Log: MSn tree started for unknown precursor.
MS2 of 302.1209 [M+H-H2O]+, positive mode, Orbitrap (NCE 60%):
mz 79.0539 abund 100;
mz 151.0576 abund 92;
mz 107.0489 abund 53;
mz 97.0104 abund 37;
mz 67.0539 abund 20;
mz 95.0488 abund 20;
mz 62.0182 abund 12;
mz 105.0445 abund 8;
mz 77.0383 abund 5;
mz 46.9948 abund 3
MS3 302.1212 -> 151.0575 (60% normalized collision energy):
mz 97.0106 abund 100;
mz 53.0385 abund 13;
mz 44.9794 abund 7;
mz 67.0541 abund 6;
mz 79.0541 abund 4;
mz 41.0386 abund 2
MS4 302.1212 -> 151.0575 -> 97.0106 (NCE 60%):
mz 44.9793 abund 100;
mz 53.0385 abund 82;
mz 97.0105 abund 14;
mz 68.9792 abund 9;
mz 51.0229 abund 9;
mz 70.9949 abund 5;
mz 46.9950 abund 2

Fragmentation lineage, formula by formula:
C17H20NO2S+ -(C8H9NO2)-> C9H11S+ -(C4H6)-> C5H5S+
formula: C17H21NO3S
smiles: c1(C(O)CCNC(=O)C2(c3cccs3)CCCC2)ccco1
